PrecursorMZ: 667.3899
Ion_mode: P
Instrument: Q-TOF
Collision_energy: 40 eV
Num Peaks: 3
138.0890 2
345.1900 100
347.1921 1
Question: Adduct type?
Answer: [2M+Na]+
Question: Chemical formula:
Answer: C16H26N4O3
Question: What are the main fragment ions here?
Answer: 345.1900 C16H26N4NaO3+
Question: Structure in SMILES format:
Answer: CC(C)C(NC(=O)N(C)C1CCOCC1)c1nc(C2CC2)no1
